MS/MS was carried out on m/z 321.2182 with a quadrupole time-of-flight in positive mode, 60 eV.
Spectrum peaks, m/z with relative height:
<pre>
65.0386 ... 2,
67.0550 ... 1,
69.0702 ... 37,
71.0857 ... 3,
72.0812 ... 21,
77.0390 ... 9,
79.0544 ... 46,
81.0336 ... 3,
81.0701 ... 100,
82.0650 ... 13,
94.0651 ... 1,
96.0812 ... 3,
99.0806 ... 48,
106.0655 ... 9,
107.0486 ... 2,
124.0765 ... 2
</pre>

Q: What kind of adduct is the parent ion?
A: [M+H]+
Q: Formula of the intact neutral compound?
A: C18H28N2O3
Q: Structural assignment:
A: C1COCCC1(C)C(=O)NCC(c1ccc(C)o1)N1CCCC1
